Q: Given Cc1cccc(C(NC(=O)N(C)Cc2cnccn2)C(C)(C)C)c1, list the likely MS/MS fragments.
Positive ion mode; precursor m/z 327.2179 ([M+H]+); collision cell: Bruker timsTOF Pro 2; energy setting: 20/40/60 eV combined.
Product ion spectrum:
(167.0931,3)
(161.1330,9)
(124.0875,100)
(119.0861,13)
(105.0705,22)
(95.0610,2)
(93.0453,16)
(91.0548,2)
(81.0454,17)
Ion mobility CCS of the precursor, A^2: 183.4
